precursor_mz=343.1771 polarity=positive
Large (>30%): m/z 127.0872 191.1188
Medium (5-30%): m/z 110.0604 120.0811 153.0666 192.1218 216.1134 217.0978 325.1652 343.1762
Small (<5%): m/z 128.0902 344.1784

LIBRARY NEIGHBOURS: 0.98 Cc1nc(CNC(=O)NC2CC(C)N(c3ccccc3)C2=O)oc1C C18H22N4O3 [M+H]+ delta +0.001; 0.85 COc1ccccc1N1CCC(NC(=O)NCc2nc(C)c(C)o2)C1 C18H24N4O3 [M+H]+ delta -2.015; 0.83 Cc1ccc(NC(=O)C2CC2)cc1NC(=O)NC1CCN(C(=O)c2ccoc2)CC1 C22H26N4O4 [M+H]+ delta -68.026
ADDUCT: [M+H]+
NEUTRAL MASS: 342.1692
FORMULA: C18H22N4O3
PRECURSOR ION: C18H23N4O3+
FRAGMENTS: 191.1188 C11H15N2O+; 127.0872 C6H11N2O+; 110.0604 C6H8NO+
SMILES: C(=O)(NCc1nc(C)c(C)o1)NC1CCN(c2ccc(C)cc2)C1=O
NAME: 3-[(4,5-dimethyl-1,3-oxazol-2-yl)methyl]-1-[1-(4-methylphenyl)-2-oxopyrrolidin-3-yl]urea
INSTRUMENT: Bruker timsTOF Pro 2
COLLISION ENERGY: 20 eV
CCS: 179.8
